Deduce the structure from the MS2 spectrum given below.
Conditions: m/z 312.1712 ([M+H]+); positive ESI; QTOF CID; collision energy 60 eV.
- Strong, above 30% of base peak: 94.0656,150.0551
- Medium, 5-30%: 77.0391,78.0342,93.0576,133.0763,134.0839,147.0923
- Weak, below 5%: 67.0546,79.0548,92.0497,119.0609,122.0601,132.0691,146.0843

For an [M+H]+ ion, the uncharged species has mass 312.1712 - 1.0073 = 311.1639 Da.
Tolerance 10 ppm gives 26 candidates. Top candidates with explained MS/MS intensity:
C18H21N3O2 +1.8 ppm, 99%
C15H22FN3O3 -1.9 ppm, 99%
C16H26NO3P -3.6 ppm, 80%
C15H25N3O2S -9.1 ppm, 99%
Equal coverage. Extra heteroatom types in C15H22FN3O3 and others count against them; C18H21N3O2 stands (+1.8 ppm, RDBE 10).
Peak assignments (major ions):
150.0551 C8H8NO2+, loss of C10H14N2
134.0839 C8H10N2+, loss of C10H12NO2
133.0763 C8H9N2+, loss of C10H13NO2
94.0656 C6H8N+, loss of C12H14N2O2
93.0576 C6H7N+, loss of C12H15N2O2
Fragment-to-structure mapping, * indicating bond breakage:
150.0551 *C(=O)c1c(C)cc(C)[nH]c1=O
134.0839 *N1CCN(*)c2ccccc21
133.0763 *N1CCN(*)c2ccccc21
The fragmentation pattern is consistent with CCN1CCN(C(=O)c2c(C)cc(C)[nH]c2=O)c2ccccc21, formula C18H21N3O2.
